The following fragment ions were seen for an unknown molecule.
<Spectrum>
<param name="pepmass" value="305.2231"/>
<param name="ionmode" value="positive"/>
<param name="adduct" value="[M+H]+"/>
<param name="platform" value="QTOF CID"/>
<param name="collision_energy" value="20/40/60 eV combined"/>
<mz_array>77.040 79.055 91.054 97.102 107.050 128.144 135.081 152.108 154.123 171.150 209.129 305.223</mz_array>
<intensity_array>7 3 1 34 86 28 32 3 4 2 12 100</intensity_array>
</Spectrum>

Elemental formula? C18H28N2O2. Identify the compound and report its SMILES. CC(Cc1ccc(O)cc1)NC(=O)N(C)C1CCCCCC1.
